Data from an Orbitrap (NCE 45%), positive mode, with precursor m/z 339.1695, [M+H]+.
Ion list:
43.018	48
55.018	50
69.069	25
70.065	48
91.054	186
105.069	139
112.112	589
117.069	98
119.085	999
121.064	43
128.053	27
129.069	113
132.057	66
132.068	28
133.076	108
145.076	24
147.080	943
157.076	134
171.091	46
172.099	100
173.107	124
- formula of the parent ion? C20H23N2O3+
- Lost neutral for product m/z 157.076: C10H14O3
- Chemical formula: C20H22N2O3
- how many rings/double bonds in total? 11
- Structural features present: ester, benzene ring, imidazole
- Any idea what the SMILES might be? CC(=O)OC(COc1cccc(C)c1)Cn1c(C)nc2ccccc21
